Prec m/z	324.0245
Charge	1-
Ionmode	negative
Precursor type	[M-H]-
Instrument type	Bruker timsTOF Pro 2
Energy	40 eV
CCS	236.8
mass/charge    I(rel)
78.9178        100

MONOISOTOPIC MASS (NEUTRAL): 325.0314
Candidate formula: C14H16BrNO3
PRECURSOR_FORMULA: C14H15BrNO3-
Substructures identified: carboxylic acid, amide, benzene ring, aryl bromide
Assigned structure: c1(C(=O)O)cc(Br)cc(C(=O)N(CC)CC2CC2)c1
